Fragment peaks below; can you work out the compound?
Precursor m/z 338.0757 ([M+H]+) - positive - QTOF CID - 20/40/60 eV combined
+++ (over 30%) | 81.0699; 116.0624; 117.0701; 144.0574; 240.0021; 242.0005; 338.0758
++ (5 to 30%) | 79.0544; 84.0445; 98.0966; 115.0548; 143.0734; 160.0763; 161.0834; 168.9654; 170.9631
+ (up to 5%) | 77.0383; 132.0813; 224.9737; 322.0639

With [M+H]+ as the ion type, we get M = 338.0757 - 1.0073 = 337.0684.
Allowing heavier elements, C16H20BrNO2 fits at +2.0 ppm (RDBE 7).
Going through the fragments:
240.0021 C10H11BrNO+, loss of C6H10O
161.0834 C10H11NO+, loss of C6H10BrO
144.0574 C10H8O+, loss of C6H13BrNO
117.0701 C9H9+, loss of C7H12BrNO2
116.0624 C9H8+, loss of C7H13BrNO2
115.0548 C9H7+, loss of C7H14BrNO2
81.0699 C6H9+, loss of C10H12BrNO2
Compound: 2-(4-bromophenyl)-N-(4-hydroxycyclohexyl)cyclopropane-1-carboxamide. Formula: C16H20BrNO2. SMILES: O=C(NC1CCC(O)CC1)C1CC1c1ccc(Br)cc1.
